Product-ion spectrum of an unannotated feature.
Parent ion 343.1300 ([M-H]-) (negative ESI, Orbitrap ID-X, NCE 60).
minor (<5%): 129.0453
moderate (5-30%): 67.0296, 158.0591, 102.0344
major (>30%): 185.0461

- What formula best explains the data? C19H16N6O
- Identify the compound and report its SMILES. O=C(Nc1cc(-c2ccncc2)[nH]n1)c1ccc(Cn2cccn2)cc1
